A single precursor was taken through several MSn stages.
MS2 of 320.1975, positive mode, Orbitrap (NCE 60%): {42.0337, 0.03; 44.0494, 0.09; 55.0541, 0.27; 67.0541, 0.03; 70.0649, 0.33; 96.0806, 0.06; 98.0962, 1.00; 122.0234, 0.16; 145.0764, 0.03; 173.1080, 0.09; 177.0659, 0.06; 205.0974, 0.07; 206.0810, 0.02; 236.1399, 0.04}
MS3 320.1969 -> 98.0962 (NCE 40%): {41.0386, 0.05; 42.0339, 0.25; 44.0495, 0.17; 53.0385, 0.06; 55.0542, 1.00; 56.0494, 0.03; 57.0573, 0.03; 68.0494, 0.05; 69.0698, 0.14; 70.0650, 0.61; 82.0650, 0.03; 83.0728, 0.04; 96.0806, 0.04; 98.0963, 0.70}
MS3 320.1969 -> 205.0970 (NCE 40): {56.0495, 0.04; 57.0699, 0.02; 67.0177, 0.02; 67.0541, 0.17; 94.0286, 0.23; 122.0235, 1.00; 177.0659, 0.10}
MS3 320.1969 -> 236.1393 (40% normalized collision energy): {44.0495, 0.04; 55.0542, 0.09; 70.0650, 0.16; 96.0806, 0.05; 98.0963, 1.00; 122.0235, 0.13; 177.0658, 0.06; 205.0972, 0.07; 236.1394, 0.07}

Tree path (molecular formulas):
C17H26N3O3+ -(C11H14N2O3)-> C6H12N+
C17H26N3O3+ -(C6H13NO)-> C11H13N2O2+
C17H26N3O3+ -(C5H8O)-> C12H18N3O2+
ADDUCT: [M+H]+
FORMULA: C17H25N3O3
SMILES: CN1CCC(NC(=O)c2ccnc(OC3CCOCC3)c2)CC1
